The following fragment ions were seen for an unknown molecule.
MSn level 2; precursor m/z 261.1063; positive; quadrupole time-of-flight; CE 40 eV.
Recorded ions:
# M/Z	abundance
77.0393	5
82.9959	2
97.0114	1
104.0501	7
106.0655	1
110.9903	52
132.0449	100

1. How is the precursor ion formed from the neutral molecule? [M+H]+
2. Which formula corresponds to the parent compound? C14H16N2OS
3. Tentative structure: c1(C(=O)Nc2ccccc2CNCC)ccsc1
